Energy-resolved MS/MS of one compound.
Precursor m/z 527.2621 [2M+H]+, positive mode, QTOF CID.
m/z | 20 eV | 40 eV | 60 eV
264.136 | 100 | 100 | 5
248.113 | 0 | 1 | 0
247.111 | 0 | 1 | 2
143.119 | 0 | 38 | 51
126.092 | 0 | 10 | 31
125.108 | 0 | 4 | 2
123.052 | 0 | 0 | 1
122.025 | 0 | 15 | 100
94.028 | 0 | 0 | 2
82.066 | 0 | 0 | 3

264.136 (C13H18N3O3+) dominates at low energy and 122.025 (C6H4NO2+) at high energy.
FRAGMENTS	264.136 C13H18N3O3+, 143.119 C7H15N2O+, 126.092 C7H12NO+, 122.025 C6H4NO2+
FORMULA	C13H17N3O3
SMILES	NC(=O)CC1CCN(C(=O)c2ccc(O)nc2)CC1
NAME	2-[1-(6-hydroxypyridine-3-carbonyl)piperidin-4-yl]acetamide
